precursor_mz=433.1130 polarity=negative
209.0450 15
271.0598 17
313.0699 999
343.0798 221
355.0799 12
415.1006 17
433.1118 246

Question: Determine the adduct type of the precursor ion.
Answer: [M-H]-
Question: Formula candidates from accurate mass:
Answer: C12H19ClF4N8O3 (-0.5 ppm), C15H23FN6O4S2 (-0.8 ppm), C21H22O10 (-2.4 ppm), C20H21Cl2FN6 (+3.2 ppm), C21H18F4N4S (+3.3 ppm); 139 CHNOPSFCl formulas within 5 ppm
Question: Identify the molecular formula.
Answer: C21H22O10
Question: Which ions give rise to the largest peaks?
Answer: 343.0798 C18H15O7-; 313.0699 C17H13O6-
Question: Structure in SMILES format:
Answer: O=C1CC(c2ccc(O)cc2)Oc2cc(O)c(C3OC(CO)C(O)C(O)C3O)c(O)c21
Question: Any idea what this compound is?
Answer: Naringenin-6-C-glucoside
Question: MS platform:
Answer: Orbitrap ID-X
Question: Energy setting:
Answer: 20% (normalized)
